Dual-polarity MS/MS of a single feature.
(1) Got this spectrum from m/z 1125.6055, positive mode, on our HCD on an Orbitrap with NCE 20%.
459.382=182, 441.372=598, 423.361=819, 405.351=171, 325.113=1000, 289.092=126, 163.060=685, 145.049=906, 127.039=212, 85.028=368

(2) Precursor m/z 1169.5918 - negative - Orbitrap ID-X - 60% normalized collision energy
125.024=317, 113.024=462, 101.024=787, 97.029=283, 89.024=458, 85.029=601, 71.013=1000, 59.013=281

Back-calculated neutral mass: 1124.5982 from 1125.6055 as [M+H]+; 1124.5936 from 1169.5918 as [M+HCOO]-.
Q: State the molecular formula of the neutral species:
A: C54H92O24
Q: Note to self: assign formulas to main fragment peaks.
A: from the [M+HCOO]- precursor, 113.024 C5H5O3-, 101.024 C4H5O3-, 89.024 C3H5O3-, 85.029 C4H5O2-, 71.013 C3H3O2-
Q: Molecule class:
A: Lipids and lipid-like molecules / Steroids and steroid derivatives
Q: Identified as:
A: Siamenoside I
Q: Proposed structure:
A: CC(CCC(OC1OC(COC2OC(CO)C(O)C(O)C2O)C(O)C(O)C1OC1OC(CO)C(O)C(O)C1O)C(C)(C)O)C1CCC2(C)C3CC=C4C(CCC(OC5OC(CO)C(O)C(O)C5O)C4(C)C)C3(C)C(O)CC12C
Q: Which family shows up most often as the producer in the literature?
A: Cucurbitaceae
